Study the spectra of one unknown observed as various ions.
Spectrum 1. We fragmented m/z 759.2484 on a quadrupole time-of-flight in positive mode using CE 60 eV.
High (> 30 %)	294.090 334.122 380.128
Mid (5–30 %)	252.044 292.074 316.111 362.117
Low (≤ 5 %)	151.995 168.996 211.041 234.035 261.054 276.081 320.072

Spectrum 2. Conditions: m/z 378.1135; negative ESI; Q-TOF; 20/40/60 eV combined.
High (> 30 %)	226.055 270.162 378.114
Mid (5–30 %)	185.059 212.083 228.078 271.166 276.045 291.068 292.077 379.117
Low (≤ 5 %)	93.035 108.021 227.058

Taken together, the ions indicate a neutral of 379.1206 from 759.2484 as [2M+H]+, 379.1208 from 378.1135 as [M-H]-.
FORMULA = C17H21N3O5S
FRAGMENTS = from the [M-H]- precursor, 292.077 C13H14N3O3S-, 276.045 C12H10N3O3S-, 228.078 C12H10N3O2-, 226.055 C10H12NO3S-, 212.083 C12H10N3O-
SMILES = CC(C)S(=O)(=O)c1ccc(C(=O)Nc2ccn(C(C)(C)C(=O)O)n2)cc1
NAME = 2-methyl-2-{3-[4-(propane-2-sulfonyl)benzamido]-1H-pyrazol-1-yl}propanoic acid
